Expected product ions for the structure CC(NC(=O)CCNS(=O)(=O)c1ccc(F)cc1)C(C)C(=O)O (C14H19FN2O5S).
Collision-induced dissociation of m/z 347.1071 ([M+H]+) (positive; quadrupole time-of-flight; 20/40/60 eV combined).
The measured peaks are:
83.0498:447[C5H7O+] 95.0295:800[C6H4F+] 123.0359:111 158.9912:999[C6H4FO2S+] 188.0179:456[C7H7FNO2S+] 229.0449:135[C9H10FN2O2S+] 273.0708:854[C11H14FN2O3S+] 329.0973:778[C14H18FN2O4S+]
Collision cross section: 175.2
